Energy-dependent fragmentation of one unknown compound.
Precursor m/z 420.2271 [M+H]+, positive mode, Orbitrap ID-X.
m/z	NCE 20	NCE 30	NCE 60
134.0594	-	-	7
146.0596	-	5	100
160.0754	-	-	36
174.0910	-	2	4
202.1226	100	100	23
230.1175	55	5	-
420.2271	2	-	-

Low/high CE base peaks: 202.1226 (C13H16NO+) / 146.0596 (C9H8NO+).
Peak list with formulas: 230.1175 C14H16NO2+, 202.1226 C13H16NO+, 160.0754 C10H10NO+, 146.0596 C9H8NO+. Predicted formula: C25H29N3O3. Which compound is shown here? EiM08-27871. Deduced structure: COc1ccc2[nH]cc(CCNC(=O)C(CC(C)C)N3Cc4ccccc4C3=O)c2c1.
